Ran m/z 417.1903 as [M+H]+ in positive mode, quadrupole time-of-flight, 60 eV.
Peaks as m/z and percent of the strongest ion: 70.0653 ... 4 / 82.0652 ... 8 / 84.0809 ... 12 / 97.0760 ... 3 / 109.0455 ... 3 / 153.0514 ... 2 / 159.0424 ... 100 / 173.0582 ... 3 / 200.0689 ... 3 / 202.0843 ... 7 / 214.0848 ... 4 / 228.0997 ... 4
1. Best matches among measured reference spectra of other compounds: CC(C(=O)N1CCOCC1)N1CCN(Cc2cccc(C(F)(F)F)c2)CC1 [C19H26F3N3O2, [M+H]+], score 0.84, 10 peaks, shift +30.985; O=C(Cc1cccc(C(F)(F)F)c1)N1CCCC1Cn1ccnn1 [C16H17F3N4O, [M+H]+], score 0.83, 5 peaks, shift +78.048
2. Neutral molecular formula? C22H23F3N4O
3. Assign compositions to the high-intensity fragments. 214.0848 C11H11F3N+; 202.0843 C10H11F3N+; 159.0424 C8H6F3+; 84.0809 C5H10N+; 82.0652 C5H8N+
4. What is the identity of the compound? 1-[(3-phenyl-1,2,4-oxadiazol-5-yl)methyl]-4-{[4-(trifluoromethyl)phenyl]methyl}-1,4-diazepane
5. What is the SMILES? FC(F)(F)c1ccc(CN2CCCN(Cc3nc(-c4ccccc4)no3)CC2)cc1
